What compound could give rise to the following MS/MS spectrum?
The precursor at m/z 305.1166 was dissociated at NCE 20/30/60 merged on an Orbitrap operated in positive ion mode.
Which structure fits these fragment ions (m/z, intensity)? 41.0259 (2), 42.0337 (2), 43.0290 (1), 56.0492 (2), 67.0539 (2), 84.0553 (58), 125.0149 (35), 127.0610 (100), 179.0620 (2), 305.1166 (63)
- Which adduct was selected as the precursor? [M+H]+
- Anyone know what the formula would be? C15H17ClN4O
- Structure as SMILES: Cn1nncc1C(=O)NC(c1ccc(Cl)cc1)C1CCC1
